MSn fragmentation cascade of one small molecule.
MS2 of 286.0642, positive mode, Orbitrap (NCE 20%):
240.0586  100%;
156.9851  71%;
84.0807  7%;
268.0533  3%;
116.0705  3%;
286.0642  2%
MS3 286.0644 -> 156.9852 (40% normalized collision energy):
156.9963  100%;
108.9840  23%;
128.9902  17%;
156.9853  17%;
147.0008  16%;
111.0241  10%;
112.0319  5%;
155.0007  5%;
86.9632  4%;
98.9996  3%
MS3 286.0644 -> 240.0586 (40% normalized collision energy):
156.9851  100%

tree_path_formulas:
C13H14ClFNO3+ -(C6H11NO2)-> C7H3ClFO+
C13H14ClFNO3+ -(CH2O2)-> C12H12ClFNO+
What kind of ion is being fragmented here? [M+H]+. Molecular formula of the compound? C13H13ClFNO3. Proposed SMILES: C1CCCC1(NC(=O)c1cccc(F)c1Cl)C(=O)O.
